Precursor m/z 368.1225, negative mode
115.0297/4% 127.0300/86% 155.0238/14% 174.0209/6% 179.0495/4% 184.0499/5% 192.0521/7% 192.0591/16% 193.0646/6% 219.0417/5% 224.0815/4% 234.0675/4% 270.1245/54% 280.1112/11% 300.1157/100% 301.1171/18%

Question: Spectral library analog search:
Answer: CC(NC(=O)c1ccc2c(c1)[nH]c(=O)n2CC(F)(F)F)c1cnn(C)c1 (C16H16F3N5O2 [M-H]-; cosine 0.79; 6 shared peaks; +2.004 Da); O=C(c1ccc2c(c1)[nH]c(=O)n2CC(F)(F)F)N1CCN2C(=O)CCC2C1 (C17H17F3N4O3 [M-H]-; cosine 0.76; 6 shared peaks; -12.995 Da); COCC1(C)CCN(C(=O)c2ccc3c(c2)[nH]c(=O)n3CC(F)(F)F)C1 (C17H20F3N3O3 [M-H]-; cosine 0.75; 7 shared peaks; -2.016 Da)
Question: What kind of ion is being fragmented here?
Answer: [M-H]-
Question: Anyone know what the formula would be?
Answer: C17H18F3N3O3
Question: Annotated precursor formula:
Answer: C17H17F3N3O3-
Question: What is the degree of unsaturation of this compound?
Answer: 9
Question: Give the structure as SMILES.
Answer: O=C(c1ccc2c(c1)[nH]c(=O)n2CC(F)(F)F)N1C2CCC1CC(O)C2
Question: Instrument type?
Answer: Bruker timsTOF Pro 2
Question: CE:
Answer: 60 eV
Question: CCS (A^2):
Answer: 191.5
